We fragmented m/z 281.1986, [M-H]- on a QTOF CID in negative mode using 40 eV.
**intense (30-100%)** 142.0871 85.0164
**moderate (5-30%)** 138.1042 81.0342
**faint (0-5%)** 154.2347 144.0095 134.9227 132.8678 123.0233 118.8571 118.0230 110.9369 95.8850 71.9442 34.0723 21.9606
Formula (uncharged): C14H26N4O2. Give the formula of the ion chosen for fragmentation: C14H25N4O2-. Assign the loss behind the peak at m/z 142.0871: C7H13N3. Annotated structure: CC(C)Cn1cc(NC(=O)NC(CO)C(C)(C)C)cn1. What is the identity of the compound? 3-[(2S)-1-hydroxy-3,3-dimethylbutan-2-yl]-1-[1-(2-methylpropyl)-1H-pyrazol-4-yl]urea.
